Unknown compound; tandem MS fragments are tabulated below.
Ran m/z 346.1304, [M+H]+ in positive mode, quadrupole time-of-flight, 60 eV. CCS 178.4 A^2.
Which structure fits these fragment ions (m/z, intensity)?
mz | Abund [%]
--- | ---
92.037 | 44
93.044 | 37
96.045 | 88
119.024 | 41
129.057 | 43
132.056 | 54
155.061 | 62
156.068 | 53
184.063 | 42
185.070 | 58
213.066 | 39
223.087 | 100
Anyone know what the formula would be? C19H15N5O2
Structure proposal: Cc1nnc2ccc(C(=O)Nc3cccc(Oc4ccncc4)c3)cn12
